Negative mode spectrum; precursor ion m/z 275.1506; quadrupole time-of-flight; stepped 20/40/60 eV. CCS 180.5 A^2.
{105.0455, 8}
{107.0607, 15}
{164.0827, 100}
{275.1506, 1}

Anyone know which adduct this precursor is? [M-H]-
Formula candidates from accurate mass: C14H28OS2 (-1.0 ppm), C14H20N4O2 (-2.7 ppm), C12H19F3N4 (+6.1 ppm), C14H25FO2S (+7.1 ppm), C12H25N2O3P (-8.7 ppm); 11 CHNOPSFCl formulas within 10 ppm
Proposed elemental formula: C14H20N4O2
Fragmentation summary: 164.0827 C8H10N3O-, 107.0607 C6H7N2-, 105.0455 C6H5N2-
Compound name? 3-(1-{1H,4H,5H,6H-cyclopenta[c]pyrazol-3-yl}-N-methylformamido)-N-cyclopropylpropanamide
Output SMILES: n1[nH]c2c(c1C(=O)N(C)CCC(=O)NC1CC1)CCC2
